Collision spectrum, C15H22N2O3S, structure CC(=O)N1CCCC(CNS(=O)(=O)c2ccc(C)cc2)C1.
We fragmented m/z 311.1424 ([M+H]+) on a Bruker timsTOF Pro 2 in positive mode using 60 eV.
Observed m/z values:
strong (>30%): 91.054 [C7H7+]
medium (5-30%): 82.065 [C5H8N+] 65.039 [C5H5+] 98.097 [C6H12N+]
weak (<5%): 96.081 [C6H10N+] 70.065 [C4H8N+] 84.081 [C5H10N+] 139.022 [C7H7OS+] 81.070 [C6H9+] 77.039 [C6H5+]
CCS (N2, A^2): 169.7
